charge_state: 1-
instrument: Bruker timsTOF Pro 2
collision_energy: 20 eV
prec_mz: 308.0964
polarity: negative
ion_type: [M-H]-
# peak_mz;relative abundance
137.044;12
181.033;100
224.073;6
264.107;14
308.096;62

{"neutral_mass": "309.1035", "precursor_ion": "C15H18NO4S-", "fragments": "264.107 C14H18NO2S-; 181.033 C9H9O2S-; 137.044 C8H9S-", "neutral_losses": "CO2 (carbon dioxide) to 264.107", "formula": "C15H19NO4S", "rdbe": "7", "groups": "carboxylic acid, amide, morpholine, thiophene", "smiles": "O=C(O)CC1CN(C(=O)c2csc3c2CCCC3)CCO1"}
